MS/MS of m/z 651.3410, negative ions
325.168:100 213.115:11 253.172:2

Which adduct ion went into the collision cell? [2M-H]-
Top-ranked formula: C18H22N4O2
Can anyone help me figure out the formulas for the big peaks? 325.168 C18H21N4O2-, 213.115 C12H13N4-
Compound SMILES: CC1CC(n2nnc3c2CN(Cc2cccc(C(=O)O)c2)CC3)C1
Which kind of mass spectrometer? Bruker timsTOF Pro 2
Collision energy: 20/40/60 eV combined
CCS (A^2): 258.1
